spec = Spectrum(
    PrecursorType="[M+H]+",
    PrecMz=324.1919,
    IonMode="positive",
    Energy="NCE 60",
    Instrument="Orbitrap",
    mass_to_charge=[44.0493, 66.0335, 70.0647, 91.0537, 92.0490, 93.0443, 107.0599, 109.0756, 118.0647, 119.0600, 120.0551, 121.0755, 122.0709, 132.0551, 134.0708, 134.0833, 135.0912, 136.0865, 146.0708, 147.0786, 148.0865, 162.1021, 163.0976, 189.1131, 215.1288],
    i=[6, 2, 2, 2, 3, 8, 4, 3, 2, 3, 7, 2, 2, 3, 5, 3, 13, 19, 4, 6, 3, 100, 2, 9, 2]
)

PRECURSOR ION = C17H22N7+
FRAGMENTS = 189.1131 C10H13N4+, 162.1021 C9H12N3+, 147.0786 C8H9N3+, 136.0865 C7H10N3+, 135.0912 C8H11N2+, 120.0551 C6H6N3+, 93.0443 C5H5N2+, 44.0493 C2H6N+
FORMULA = C17H21N7
GROUPS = aniline nitrogen; piperazine; pyrazole; pyrimidine
SMILES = Cc1cc(N2CCN(c3ncncc3C)CC2)n2nc(C)cc2n1
